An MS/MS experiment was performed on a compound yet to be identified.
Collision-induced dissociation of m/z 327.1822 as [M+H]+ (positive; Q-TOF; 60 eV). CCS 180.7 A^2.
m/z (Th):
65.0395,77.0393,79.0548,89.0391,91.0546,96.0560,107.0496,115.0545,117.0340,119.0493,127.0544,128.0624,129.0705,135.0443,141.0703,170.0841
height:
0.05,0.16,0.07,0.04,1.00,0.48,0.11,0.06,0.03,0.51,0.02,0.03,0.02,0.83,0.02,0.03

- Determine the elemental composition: C18H22N4O2
- Molecular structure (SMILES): C1Cc2nnn(C3CC(C)C3)c2CN1Cc1cccc(C(=O)O)c1
- Name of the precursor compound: 3-{[3-(3-methylcyclobutyl)-3H,4H,5H,6H,7H-[1,2,3]triazolo[4,5-c]pyridin-5-yl]methyl}benzoic acid
